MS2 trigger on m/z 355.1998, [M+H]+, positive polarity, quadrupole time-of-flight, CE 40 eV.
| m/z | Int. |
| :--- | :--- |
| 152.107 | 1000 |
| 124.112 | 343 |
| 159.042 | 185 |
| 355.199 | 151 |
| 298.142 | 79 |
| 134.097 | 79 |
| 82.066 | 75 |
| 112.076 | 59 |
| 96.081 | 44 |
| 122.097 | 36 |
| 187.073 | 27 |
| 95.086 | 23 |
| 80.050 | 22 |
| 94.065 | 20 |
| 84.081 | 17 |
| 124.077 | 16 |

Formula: C19H25F3N2O
Groups: amide, tertiary amine, benzene ring, piperidine, trifluoromethyl
Smiles: CC(CNC(=O)C1CCN(C2CC2)CC1)c1ccc(C(F)(F)F)cc1
